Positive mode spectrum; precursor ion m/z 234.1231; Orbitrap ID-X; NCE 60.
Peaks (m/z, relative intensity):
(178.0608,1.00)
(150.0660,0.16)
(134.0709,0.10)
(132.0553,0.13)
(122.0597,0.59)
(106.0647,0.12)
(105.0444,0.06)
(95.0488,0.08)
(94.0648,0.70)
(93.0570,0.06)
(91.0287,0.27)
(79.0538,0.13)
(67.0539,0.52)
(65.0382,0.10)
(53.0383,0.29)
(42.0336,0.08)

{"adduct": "[M+H]+", "neutral_mass": "233.1164", "precursor_ion": "C12H16N3O2+", "fragments": "178.0608 C8H8N3O2+; 150.0660 C7H8N3O+; 132.0553 C7H6N3+", "formula": "C12H15N3O2", "rdbe": "7", "groups": "carboxylic acid, pyridine, pyrazole", "smiles": "CCC(C)n1ncc2c(C(=O)O)cc(C)nc21"}
